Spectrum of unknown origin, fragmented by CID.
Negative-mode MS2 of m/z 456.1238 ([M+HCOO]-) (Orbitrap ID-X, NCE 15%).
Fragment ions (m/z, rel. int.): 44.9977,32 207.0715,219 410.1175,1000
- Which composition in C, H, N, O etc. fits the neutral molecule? C21H21N3O4S
- Identity: N-[4-({[5-(2H-1,3-BENZODIOXOL-5-YL)-1,3,4-OXADIAZOL-2-YL]METHYL}SULFANYL)PHENYL]PENTANAMIDE
- Annotated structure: S(Cc1nnc(-c2ccc3c(c2)OCO3)o1)c1ccc(NC(=O)CCCC)cc1
